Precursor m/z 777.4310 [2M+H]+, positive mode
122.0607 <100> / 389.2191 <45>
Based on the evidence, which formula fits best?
C20H28N4O4
Annotate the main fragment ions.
122.0607 C7H8NO+
Substructure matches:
amide; methoxy; piperidine
Proposed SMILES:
c1(C2(OC)CCN(C(=O)c3ccc(C)n3C)CC2)nc(C2CCOCC2)no1
Which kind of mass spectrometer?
Bruker timsTOF Pro 2
Energy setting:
40 eV
Collision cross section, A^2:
292.1
